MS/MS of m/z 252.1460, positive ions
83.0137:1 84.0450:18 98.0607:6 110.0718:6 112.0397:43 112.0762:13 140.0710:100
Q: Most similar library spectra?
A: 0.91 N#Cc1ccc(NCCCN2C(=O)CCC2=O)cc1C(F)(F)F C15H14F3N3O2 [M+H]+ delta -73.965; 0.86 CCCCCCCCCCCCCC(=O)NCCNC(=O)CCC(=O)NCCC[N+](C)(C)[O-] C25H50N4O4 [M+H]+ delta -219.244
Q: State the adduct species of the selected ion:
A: [M+H]+
Q: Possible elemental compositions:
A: C11H17N5O2 (+2.0 ppm), C11H25NOS2 (+3.9 ppm), C9H22N3O3P (-4.6 ppm), C10H22ClN3O2 (-5.3 ppm), C10H21NO6 (+7.3 ppm); 7 CHNOPSFCl formulas within 10 ppm
Q: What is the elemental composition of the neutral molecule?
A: C11H17N5O2
Q: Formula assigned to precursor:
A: C11H18N5O2+
Q: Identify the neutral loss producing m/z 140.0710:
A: C4H8N4
Q: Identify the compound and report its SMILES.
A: CN1CC(C(=O)NCCCn2cncn2)CC1=O
Q: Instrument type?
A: Bruker timsTOF Pro 2
Q: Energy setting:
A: 40 eV
Q: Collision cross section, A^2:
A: 148.8
